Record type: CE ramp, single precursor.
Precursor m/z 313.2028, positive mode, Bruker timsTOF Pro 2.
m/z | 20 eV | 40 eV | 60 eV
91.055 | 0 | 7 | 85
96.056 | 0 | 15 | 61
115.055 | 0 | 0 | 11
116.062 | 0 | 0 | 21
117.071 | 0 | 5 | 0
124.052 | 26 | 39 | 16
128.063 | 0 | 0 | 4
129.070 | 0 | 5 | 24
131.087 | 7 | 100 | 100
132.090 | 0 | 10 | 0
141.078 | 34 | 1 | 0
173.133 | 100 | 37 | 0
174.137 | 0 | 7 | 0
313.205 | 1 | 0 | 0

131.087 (C10H11+) becomes the base peak at high energy, while 173.133 (C13H17+) holds that role at low energy.
{"adduct": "[M+H]+", "fragments": "173.133 C13H17+; 141.078 C5H9N4O+; 131.087 C10H11+; 129.070 C10H9+; 124.052 C5H6N3O+; 116.062 C9H8+; 115.055 C9H7+; 96.056 C4H6N3+", "formula": "C18H24N4O", "smiles": "CC(C)c1ccc2c(c1)C(NC(=O)CCc1nnc[nH]1)CCC2"}
